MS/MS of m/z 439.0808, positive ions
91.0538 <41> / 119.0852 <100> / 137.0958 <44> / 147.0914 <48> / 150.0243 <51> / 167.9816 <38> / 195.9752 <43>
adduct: [M+H]+
neutral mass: 438.0742
formula: C19H22N2O4S3
smiles: CCCS(=O)(=O)c1nc2ccc(NS(=O)(=O)c3cc(C)c(C)cc3C)cc2s1
name: 2,4,5-TRIMETHYL-N-[2-(PROPANE-1-SULFONYL)-1,3-BENZOTHIAZOL-6-YL]BENZENE-1-SULFONAMIDE
instrument: Orbitrap ID-X
collision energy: 60% (normalized)
